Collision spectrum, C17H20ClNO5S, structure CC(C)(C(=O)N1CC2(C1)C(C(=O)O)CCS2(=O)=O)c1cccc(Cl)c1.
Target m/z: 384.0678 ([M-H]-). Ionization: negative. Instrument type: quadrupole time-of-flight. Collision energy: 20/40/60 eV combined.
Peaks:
           mz    height (%)
===========================
     121.0528             8
     153.0477            85
     274.1016            42
     276.1167            26
     318.0911            62
     320.1068            47
     340.0784            16
     384.0687           100
